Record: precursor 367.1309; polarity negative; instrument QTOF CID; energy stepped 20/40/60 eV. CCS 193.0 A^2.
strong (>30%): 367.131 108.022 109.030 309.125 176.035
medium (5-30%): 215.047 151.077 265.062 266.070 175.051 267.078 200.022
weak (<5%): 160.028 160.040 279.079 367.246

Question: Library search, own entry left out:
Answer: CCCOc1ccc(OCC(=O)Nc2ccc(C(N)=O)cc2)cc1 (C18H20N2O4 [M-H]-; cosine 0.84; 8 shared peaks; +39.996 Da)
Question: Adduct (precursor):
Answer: [M-H]-
Question: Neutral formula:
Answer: C20H20N2O5
Question: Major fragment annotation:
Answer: 309.125 C18H17N2O3-, 266.070 C15H10N2O3-, 265.062 C15H9N2O3-, 215.047 C11H7N2O3-, 176.035 C9H6NO3-, 151.077 C9H11O2-, 109.030 C6H5O2-, 108.022 C6H4O2-
Question: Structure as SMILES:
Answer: CCCOc1ccccc1OCC(=O)Nc1ccc2c(c1)C(=O)N(C)C2=O
Question: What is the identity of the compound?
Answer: N-(2-methyl-1,3-dioxo-2,3-dihydro-1H-isoindol-5-yl)-2-(2-propoxyphenoxy)acetamide
